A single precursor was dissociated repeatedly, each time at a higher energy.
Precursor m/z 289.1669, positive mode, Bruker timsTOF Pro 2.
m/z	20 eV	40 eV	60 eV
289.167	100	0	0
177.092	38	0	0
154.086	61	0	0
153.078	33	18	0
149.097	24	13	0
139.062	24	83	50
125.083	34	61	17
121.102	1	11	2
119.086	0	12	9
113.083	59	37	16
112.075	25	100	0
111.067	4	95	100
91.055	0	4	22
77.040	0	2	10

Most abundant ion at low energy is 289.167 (C15H21N4O2+); at high energy it is 111.067 (C4H7N4+).
Adduct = [M+H]+
Fragments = 177.092 C11H13O2+, 153.078 C6H9N4O+, 149.097 C10H13O+, 139.062 C5H7N4O+, 125.083 C5H9N4+, 121.102 C9H13+, 119.086 C9H11+, 113.083 C4H9N4+
Formula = C15H20N4O2
Smiles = Cc1cc(C)c(OCC(=O)Nc2nc(C)nn2C)c(C)c1
